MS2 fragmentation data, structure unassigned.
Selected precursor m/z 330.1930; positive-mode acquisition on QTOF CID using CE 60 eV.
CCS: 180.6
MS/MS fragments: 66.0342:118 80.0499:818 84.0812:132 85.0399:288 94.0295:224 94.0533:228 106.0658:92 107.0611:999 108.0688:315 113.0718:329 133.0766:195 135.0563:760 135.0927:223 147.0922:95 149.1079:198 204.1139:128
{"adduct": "[M+H]+", "neutral_mass": "329.1852", "precursor_ion": "C17H24N5O2+", "formula": "C17H23N5O2", "rdbe": "9", "groups": "amide, pyrazole, pyrimidine", "smiles": "c1(C)nc(C)ncc1C(=O)NC1CCCC1Oc1cnn(CC)c1"}
